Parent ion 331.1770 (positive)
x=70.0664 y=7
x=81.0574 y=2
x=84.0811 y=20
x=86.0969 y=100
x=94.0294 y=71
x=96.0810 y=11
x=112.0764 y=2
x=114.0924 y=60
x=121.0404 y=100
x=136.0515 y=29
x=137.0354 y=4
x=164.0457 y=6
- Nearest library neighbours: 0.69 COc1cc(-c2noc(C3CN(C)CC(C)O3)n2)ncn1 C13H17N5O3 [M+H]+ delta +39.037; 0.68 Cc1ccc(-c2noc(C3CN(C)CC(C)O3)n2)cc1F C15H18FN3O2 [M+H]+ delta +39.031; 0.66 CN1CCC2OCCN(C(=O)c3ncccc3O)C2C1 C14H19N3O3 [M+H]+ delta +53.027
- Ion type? [M+H]+
- If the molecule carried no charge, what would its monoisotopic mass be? 330.1692
- Which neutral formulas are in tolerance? C17H22N4O3 (+1.6 ppm), C9H26N6O5S (+3.6 ppm), C17H22F4N2 (-6.6 ppm); 39 CHNOPSFCl formulas within 10 ppm
- Molecular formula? C17H22N4O3
- Identify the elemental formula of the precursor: C17H23N4O3+
- Key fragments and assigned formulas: 121.0404 C6H5N2O+, 94.0294 C5H4NO+, 86.0969 C5H12N+
- Neutral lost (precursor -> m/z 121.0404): C11H18N2O2
- Top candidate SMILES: c1c(OC2CCC2)ccnc1-c1noc(C2CN(C)CC(C)O2)n1
- MS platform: Bruker timsTOF Pro 2
- Energy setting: 60 eV
- CCS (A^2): 188.0
